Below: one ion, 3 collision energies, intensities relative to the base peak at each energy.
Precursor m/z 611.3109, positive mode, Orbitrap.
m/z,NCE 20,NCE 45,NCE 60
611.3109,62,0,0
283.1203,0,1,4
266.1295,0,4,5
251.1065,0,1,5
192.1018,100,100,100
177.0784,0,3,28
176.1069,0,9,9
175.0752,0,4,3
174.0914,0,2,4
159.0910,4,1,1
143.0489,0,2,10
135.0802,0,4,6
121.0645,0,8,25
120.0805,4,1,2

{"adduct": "[M+H]+", "fragments": "192.1018 C11H14NO2+; 177.0784 C10H11NO2+; 143.0489 C10H7O+; 121.0645 C8H9O+", "formula": "C37H42N2O6", "smiles": "COc1ccc(CC2c3cc(Oc4cc(CC5c6cc(O)c(OC)cc6CCN5C)ccc4O)c(OC)cc3CCN2C)cc1", "name": "Isoliensinine", "main_family": "Nelumbonaceae"}
